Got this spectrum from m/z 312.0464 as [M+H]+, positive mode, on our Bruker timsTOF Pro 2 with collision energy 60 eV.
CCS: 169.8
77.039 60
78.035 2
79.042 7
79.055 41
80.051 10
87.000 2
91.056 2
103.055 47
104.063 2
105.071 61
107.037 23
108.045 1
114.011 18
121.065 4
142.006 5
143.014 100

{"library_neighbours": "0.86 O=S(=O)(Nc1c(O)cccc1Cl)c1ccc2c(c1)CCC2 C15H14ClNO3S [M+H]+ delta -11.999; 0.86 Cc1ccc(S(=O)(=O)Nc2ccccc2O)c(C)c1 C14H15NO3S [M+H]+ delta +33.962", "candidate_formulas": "C7H14ClN7OS2 (+0.5 ppm), C14H14ClNO3S (+2.7 ppm), C12H7F6NO2 (+3.3 ppm), C12H5N7O4 (-3.8 ppm); 75 CHNOPSFCl formulas within 10 ppm", "formula": "C14H14ClNO3S", "fragments": "142.006 C6H5ClNO+, 114.011 C5H5ClN+, 107.037 C6H5NO+, 105.071 C8H9+, 103.055 C8H7+, 80.051 C5H6N+, 79.042 C5H5N+, 77.039 C6H5+", "groups": "phenol; aniline nitrogen; sulfonamide; benzene ring; aryl chloride", "smiles": "c1(C)ccc(S(=O)(=O)Nc2c(O)cccc2Cl)cc1C"}
